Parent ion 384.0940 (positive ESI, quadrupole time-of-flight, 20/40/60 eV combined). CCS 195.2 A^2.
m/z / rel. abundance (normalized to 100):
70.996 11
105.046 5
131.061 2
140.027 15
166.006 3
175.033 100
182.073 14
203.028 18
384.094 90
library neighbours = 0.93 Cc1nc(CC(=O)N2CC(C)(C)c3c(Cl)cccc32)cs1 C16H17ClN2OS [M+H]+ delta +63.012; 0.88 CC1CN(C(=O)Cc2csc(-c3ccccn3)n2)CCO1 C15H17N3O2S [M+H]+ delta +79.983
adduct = [M+H]+
candidate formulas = C20H18ClN3OS (+2.1 ppm), C22H16ClF2NO (-5.5 ppm), C10H13ClF3N9O2 (+9.0 ppm); 151 CHNOPSFCl formulas within 10 ppm
formula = C20H18ClN3OS
name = 1-(7-chloro-2,3,4,5-tetrahydro-1H-1-benzazepin-1-yl)-2-[2-(pyridin-3-yl)-1,3-thiazol-4-yl]ethan-1-one
smiles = O=C(Cc1csc(-c2cccnc2)n1)N1CCCCc2cc(Cl)ccc21
